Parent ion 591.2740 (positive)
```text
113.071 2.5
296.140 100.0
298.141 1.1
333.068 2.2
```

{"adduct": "[2M+H]+", "neutral_mass": "295.1321", "formula": "C17H17N3O2", "fragments": "296.140 C17H18N3O2+", "name": "3-(3,5-dimethyl-1,2-oxazol-4-yl)-1-[(naphthalen-2-yl)methyl]urea", "smiles": "Cc1noc(C)c1NC(=O)NCc1ccc2ccccc2c1", "instrument": "Bruker timsTOF Pro 2", "collision_energy": "20 eV", "ccs": "235.8"}
